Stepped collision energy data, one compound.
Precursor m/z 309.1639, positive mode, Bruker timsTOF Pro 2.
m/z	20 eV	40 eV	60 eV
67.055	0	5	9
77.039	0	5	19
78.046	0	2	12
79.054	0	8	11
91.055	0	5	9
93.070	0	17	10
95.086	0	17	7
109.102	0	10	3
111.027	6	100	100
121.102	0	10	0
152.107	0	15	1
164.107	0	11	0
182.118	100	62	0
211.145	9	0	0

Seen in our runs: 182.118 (C10H16NO2+) tops the low-energy scan, 111.027 (C6H7S+) tops the high-energy scan.
1. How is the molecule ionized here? [M+H]+
2. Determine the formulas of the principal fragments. 182.118 C10H16NO2+, 164.107 C10H14NO+, 152.107 C9H14NO+, 121.102 C9H13+, 111.027 C6H7S+, 95.086 C7H11+, 93.070 C7H9+, 79.054 C6H7+
3. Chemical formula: C16H24N2O2S
4. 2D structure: Cc1csc(CNC(=O)N2CCC(C3CCOCC3)C2)c1
